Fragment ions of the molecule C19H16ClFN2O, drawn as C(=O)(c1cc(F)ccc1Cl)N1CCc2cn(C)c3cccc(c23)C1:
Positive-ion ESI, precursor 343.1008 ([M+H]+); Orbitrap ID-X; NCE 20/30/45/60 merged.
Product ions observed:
- over 30%: 343.100 [C19H17ClFN2O+], 156.985 [C7H3ClFO+]
- 5 to 30%: 188.107, 186.115 [C12H14N2+], 170.096 [C12H12N+], 158.096 [C11H12N+], 143.073 [C10H9N+]
- up to 5%: 186.012 [C8H6ClFNO+]
